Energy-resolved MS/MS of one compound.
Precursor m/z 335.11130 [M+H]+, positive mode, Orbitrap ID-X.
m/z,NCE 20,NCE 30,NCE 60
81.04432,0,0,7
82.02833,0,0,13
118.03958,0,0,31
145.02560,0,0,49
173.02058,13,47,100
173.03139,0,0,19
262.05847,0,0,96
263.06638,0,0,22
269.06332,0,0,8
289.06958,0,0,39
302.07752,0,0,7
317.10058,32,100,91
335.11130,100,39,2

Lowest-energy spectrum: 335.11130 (C16H14F3N4O+) on top. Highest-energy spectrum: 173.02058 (C8H4F3O+) on top.
FRAGMENTS: 317.10058 C16H12F3N4+; 289.06958 C14H8F3N4+; 173.02058 C8H4F3O+; 145.02560 C7H4F3+; 118.03958 C6H4N3+
FORMULA: C16H13F3N4O
SMILES: c1(C(F)(F)F)ccc(C(=O)Nc2cccn3nc(CC)nc23)cc1
NAME: N-{2-ETHYL-[1,2,4]TRIAZOLO[1,5-A]PYRIDIN-8-YL}-4-(TRIFLUOROMETHYL)BENZAMIDE
